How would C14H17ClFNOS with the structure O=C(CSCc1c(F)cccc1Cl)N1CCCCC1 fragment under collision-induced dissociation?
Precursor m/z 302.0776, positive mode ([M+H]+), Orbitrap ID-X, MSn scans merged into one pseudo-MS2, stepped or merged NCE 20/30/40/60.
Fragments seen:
                 peak_mz    RelativeIntensity (%)                      ion
                 46.9948                        2                    CH3S+
                 57.0134                        7
                 62.0178                       11                   C2H6S+
                 72.9838                        3
                 81.0133                        3
                 83.0290                        8
                 86.0959                       65                  C5H12N+
                107.0290                       26                   C7H4F+
                108.0368                       12                   C7H5F+
                116.9900                        6
                143.0055                      100                 C7H5ClF+
                188.9932                        3                C8H7ClFS+
                302.0776                       63            C14H18ClFNOS+
